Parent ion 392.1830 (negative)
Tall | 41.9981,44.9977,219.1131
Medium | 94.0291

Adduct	[M+HCOO]-
Formula	C18H25N3O4
Fragments	219.1131 C12H15N2O2-, 41.9981 CNO-
Rdbe	8
Smiles	NC(=O)C1(O)CCN(C(=O)c2ccnc(OC3CCCCC3)c2)CC1
Instrument	Orbitrap ID-X
Collision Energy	NCE 60%
